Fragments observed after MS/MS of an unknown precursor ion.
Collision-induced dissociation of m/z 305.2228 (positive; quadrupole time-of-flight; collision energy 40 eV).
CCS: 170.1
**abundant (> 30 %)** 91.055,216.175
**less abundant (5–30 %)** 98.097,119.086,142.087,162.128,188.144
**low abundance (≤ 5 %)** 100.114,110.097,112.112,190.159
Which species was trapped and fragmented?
[M+H]+
Molecular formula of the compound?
C18H28N2O2
Connectivity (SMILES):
CC(CN1CCCC(N(C)CC(=O)O)CC1)c1ccccc1
